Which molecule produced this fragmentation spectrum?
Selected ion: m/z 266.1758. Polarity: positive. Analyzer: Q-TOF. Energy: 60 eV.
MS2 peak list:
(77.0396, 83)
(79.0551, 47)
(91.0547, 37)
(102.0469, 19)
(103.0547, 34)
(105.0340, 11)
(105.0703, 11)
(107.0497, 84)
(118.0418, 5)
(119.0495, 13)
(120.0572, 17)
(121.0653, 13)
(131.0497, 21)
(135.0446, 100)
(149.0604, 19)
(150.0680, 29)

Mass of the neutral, [M+H]+ basis: 266.1758 - 1.0073 = 265.1685 Da
9 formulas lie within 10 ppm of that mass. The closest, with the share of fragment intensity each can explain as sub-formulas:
C15H23NO3 +2.8 ppm, 72%
C9H24N5O2P +6.6 ppm, 27%
C8H20FN7O2 +8.6 ppm, 20%
Most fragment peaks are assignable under C15H23NO3, so it is kept (+2.8 ppm, RDBE 5).
Key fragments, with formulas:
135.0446 C8H7O2+, loss of C7H17NO
107.0497 C7H7O+, loss of C8H17NO2
91.0547 C7H7+, loss of C8H17NO3; benzyl/tropylium
79.0551 C6H7+, loss of C9H17NO3
77.0396 C6H5+, loss of C9H19NO3; phenyl
Fragments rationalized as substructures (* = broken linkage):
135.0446 *c1cccc(OC)c1OC
We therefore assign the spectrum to c1(C(C)NCC2(CO)CC2)cccc(OC)c1OC, a compound of formula C15H23NO3.
